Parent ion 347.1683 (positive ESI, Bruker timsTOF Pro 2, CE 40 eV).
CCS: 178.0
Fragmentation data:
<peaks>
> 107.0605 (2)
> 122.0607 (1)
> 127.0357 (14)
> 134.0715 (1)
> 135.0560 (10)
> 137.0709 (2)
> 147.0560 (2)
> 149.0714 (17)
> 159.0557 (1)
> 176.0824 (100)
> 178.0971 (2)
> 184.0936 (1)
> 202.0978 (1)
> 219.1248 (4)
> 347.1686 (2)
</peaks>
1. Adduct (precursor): [M+H]+
2. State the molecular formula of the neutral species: C18H20F2N4O
3. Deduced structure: CCN(Cc1nc(N)c2c(C)c(C)oc2n1)Cc1c(F)cccc1F
